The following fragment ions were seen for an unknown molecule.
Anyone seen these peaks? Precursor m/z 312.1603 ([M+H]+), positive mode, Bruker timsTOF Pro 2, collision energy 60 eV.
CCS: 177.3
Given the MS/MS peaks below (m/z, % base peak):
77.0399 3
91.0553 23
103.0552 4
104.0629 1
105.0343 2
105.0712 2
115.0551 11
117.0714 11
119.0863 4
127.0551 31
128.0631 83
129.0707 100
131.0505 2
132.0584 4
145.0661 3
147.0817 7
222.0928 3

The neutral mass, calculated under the [M+H]+ assumption, is 312.1603 - 1.0073 = 311.1530 Da.
Considering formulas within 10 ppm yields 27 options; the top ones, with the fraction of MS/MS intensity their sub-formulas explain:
C12H21N7OS +0.6 ppm, 99%
C19H21NO3 +2.8 ppm, 100%
C13H22N5O2P +6.1 ppm, 100%
C12H18FN7O2 +7.8 ppm, 100%
C14H19F2N5O -8.8 ppm, 100%
Equal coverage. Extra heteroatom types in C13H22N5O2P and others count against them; C19H21NO3 stands (+2.8 ppm, RDBE 10).
Can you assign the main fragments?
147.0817 C10H11O+, loss of C9H11NO2
129.0707 C10H9+, loss of C9H13NO3
128.0631 C10H8+, loss of C9H14NO3
127.0551 C10H7+, loss of C9H15NO3
117.0714 C9H9+, loss of C10H13NO3
115.0551 C9H7+, loss of C10H15NO3
91.0553 C7H7+, loss of C12H15NO3; benzyl/tropylium
Fragment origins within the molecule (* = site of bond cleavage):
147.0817 *C(=O)c1ccccc1C(C)C
117.0714 *c1ccccc1C(C)C
It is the C19H21NO3 compound drawn as CC(C)c1ccccc1C(=O)Nc1cccc(C(C)C(=O)O)c1.
